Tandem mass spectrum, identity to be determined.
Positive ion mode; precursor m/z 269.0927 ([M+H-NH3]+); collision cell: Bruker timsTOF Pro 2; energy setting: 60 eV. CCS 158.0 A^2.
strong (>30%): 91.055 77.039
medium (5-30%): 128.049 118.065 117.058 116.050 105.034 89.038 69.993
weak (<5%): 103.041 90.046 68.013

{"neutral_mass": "285.1113", "precursor_ion": "C15H13N2O3+", "fragments": "128.049 C9H6N+, 118.065 C8H8N+, 117.058 C8H7N+, 116.050 C8H6N+, 77.039 C6H5+", "diagnostic_ions": "77.039 = phenyl", "formula": "C15H15N3O3", "rdbe": "10", "groups": "amide; benzene ring", "smiles": "C1(C(N)=O)CCC1C(=O)Nc1cc(-c2ccccc2)on1"}
